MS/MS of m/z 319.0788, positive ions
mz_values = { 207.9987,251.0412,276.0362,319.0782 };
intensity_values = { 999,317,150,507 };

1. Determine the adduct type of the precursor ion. [M+H]+
2. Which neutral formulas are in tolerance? C9H14ClF3N4O3 (+2.7 ppm), C15H15ClN4S (+2.9 ppm), C7H10F4N6O4 (+4.9 ppm); 81 CHNOPSFCl formulas within 10 ppm
3. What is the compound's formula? C15H15ClN4S
4. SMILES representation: Clc1ccccc1-c1nc(CNCCn2cccn2)cs1
5. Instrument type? Bruker timsTOF Pro 2
6. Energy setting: 20 eV
7. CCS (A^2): 169.7
